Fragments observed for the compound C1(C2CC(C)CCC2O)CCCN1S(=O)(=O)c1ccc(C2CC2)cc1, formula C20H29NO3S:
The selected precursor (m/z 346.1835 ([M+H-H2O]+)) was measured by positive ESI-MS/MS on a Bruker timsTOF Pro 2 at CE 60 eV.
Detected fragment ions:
89.0398  3 <C7H5+>
91.0545  86 <C7H7+>
105.0693  3 <C8H9+>
115.0546  100 <C9H7+>
117.0700  12 <C9H9+>
Collision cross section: 181.8
